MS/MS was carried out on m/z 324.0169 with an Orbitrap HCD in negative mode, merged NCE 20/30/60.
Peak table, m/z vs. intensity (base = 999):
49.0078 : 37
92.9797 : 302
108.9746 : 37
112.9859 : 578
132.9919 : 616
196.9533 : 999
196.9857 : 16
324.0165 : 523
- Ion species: [M-H]-
- Monoisotopic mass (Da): 325.0254
- Elemental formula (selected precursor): C11H12F2NO4S2-
- Fragmentation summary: 132.9919 C5H3F2S-; 112.9859 C5H2FS-; 92.9797 C5HS-; 49.0078 C4H-
- Which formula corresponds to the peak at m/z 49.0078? C4H-
- Neutral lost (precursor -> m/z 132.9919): C6H9NO4S
- Suggest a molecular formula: C11H13F2NO4S2
- Degree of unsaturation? 5
- What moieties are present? carboxylic acid; sulfonamide; piperidine; thiophene
- Compound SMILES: O=C(O)C1CCCCN1S(=O)(=O)c1cscc1C(F)F
